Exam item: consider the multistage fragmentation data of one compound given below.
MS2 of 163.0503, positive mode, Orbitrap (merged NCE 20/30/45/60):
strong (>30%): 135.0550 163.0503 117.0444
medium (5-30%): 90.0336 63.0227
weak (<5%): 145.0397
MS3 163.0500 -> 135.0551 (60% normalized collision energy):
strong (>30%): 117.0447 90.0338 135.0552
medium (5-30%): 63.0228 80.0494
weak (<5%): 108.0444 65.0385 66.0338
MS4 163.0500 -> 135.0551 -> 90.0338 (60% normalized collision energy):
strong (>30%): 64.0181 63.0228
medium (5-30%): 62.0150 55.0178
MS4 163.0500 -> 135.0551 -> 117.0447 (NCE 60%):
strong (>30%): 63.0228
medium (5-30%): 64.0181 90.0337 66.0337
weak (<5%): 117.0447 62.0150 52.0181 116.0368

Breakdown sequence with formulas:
C8H7N2O2+ -(CO)-> C7H7N2O+ -(CH3NO)-> C6H4N+
C8H7N2O2+ -(CO)-> C7H7N2O+ -(H2O)-> C7H5N2+
Name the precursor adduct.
[M+H]+
Predicted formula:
C8H6N2O2
2D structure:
O=C(O)c1ccc2[nH]ccc2n1
